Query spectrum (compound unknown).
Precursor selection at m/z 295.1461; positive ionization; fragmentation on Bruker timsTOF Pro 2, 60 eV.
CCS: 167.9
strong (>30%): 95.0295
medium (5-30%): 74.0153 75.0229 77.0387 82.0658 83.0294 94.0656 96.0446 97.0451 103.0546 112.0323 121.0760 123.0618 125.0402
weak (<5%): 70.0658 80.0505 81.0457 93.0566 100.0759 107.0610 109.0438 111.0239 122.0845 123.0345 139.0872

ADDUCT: [M+H]+
NEUTRAL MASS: 294.1380
PRECURSOR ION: C15H20FN2O3+
FRAGMENTS: 125.0402 C7H6FO+; 112.0323 C6H5FO+; 103.0546 C8H7+; 97.0451 C6H6F+; 95.0295 C6H4F+; 82.0658 C5H8N+; 77.0387 C6H5+; 75.0229 C6H3+
DIAGNOSTIC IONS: 77.0387 = phenyl
FORMULA: C15H19FN2O3
RDBE: 7
GROUPS: alcohol; tertiary amine; benzene ring; aryl fluoride
SMILES: Cc1cc(CN(C)CC(O)COc2ccc(F)cc2)no1
NAME: 1-(4-fluorophenoxy)-3-{methyl[(5-methyl-1,2-oxazol-3-yl)methyl]amino}propan-2-ol
